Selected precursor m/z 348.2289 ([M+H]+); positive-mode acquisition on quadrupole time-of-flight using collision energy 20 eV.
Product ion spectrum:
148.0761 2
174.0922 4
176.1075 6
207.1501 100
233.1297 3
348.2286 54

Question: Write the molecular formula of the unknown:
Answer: C19H29N3O3
Question: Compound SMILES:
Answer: CCN1CC(CN(C)C(=O)NC2CCC(O)CC2)Oc2ccccc21
